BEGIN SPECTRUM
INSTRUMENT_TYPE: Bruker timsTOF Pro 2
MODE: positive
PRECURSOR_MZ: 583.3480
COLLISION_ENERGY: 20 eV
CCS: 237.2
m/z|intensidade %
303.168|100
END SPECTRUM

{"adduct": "[2M+Na]+", "formula": "C15H24N2O3", "fragments": "303.168 C15H24N2NaO3+"}
